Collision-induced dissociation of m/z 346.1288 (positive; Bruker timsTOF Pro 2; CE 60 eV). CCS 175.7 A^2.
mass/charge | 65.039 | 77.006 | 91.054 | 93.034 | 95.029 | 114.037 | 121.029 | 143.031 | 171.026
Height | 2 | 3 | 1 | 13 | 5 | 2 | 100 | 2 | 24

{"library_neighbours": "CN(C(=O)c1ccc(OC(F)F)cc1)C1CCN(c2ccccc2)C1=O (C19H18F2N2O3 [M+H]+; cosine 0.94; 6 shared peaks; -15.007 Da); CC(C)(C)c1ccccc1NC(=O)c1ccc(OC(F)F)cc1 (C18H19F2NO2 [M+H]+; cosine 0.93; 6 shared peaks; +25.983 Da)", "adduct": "[M+H]+", "neutral_mass": "345.1210", "candidate_formulas": "C16H21F2NO3S (+1.5 ppm), C13H22F3NO4S (-1.9 ppm), C14H23F4NS2 (+2.1 ppm), C11H16F5N5O2 (-2.6 ppm); 67 CHNOPSFCl formulas within 10 ppm", "formula": "C16H21F2NO3S", "smiles": "CCC1(CC)CN(C(=O)c2ccc(OC(F)F)cc2)CCS1=O"}
